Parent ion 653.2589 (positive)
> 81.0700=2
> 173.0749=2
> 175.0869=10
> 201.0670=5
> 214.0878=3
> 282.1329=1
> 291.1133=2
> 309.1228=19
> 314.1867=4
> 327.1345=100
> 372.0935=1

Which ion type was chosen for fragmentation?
[2M+H]+
Monoisotopic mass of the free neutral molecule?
326.1267
Which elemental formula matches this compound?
C18H18N2O4
What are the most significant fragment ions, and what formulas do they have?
327.1345 C18H19N2O4+, 309.1228 C18H17N2O3+, 201.0670 C11H9N2O2+, 175.0869 C10H11N2O+
Candidate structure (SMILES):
O=C(O)C1CC=CCC1C(=O)Nc1ccc2oc(C3CC3)nc2c1
Instrument:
Bruker timsTOF Pro 2
Energy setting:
stepped 20/40/60 eV
Collision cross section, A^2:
245.5
